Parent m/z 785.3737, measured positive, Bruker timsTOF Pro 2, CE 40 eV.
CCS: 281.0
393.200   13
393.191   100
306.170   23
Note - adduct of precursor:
[2M+H]+
Exact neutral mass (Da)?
392.1848
Empirical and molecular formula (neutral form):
C22H24N4O3
What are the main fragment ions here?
393.191 C22H25N4O3+
